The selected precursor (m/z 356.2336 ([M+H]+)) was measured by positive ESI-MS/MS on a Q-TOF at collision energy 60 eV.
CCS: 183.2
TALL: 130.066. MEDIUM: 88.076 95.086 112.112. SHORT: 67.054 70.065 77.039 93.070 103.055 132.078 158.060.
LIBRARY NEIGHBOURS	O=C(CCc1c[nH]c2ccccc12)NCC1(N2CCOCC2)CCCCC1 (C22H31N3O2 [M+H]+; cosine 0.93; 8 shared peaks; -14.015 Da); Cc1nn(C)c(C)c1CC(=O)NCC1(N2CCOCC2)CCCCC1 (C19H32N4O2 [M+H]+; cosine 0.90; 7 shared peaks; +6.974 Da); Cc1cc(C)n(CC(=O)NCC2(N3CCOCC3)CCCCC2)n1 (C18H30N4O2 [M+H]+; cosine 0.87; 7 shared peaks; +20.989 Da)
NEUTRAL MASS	355.2260
FORMULA	C21H29N3O2
PRECURSOR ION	C21H30N3O2+
FRAGMENTS	130.066 C9H8N+; 112.112 C7H14N+; 95.086 C7H11+; 88.076 C4H10NO+; 67.054 C5H7+
DIAGNOSTIC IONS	130.066 = indolylmethyl (quinolinium), 77.039 = phenyl
RDBE	9
SMILES	O=C(Cc1c[nH]c2ccccc12)NCC1(N2CCOCC2)CCCCC1
